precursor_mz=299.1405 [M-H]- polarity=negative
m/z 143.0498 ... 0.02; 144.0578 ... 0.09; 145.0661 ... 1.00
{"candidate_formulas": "C17H20N2O3 (+1.3 ppm), C11H21N6O2P (+4.7 ppm), C16H25ClO3 (-4.8 ppm), C9H25ClN6OS (-7.1 ppm), C13H26ClFO4 (-8.6 ppm); 33 CHNOPSFCl formulas within 10 ppm", "formula": "C17H20N2O3", "smiles": "Cc1cc2occ(C(=O)NCC3CCCC(=O)N3)c2cc1C", "instrument": "Bruker timsTOF Pro 2", "collision_energy": "40 eV", "ccs": "179.5"}
